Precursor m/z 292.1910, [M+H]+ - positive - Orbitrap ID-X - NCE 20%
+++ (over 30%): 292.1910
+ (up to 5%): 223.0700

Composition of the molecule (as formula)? C17H25NO3.
